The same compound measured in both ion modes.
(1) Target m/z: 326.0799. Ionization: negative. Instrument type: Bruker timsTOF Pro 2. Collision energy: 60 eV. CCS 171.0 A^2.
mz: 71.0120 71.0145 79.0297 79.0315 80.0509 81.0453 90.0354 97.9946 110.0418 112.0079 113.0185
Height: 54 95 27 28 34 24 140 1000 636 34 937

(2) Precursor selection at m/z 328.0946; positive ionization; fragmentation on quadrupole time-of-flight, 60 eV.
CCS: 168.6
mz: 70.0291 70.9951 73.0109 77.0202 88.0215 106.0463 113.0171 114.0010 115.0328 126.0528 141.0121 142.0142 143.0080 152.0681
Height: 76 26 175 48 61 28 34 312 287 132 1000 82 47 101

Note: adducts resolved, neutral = 327.0872 from 326.0799 as [M-H]-, 327.0873 from 328.0946 as [M+H]+.
Question: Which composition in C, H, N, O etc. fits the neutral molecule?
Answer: C11H16F3N3O3S
Question: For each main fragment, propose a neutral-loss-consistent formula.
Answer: from the [M+H]+ precursor, 152.0681 C6H9F3N+; 141.0121 C5H5N2OS+; 126.0528 C4H7F3N+; 115.0328 C4H7N2S+; 70.0291 C3H4NO+
Question: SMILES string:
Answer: Cc1csc(NC(=O)N(CCC(F)(F)F)CC(O)CO)n1
Question: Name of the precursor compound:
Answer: 3-[(2S)-2,3-dihydroxypropyl]-1-(4-methyl-1,3-thiazol-2-yl)-3-(3,3,3-trifluoropropyl)urea
